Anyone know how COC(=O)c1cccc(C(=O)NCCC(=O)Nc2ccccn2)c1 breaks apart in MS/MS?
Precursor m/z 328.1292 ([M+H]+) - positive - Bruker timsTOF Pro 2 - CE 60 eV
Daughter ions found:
MID: m/z 75.0231 [C6H3+] / 77.0385 [C6H5+] / 120.0211
HIGH: m/z 78.0339 [C5H4N+] / 95.0606 [C5H7N2+] / 103.0181 [C7H3O+] / 135.0446 [C8H7O2+] / 163.0397 [C9H7O3+]
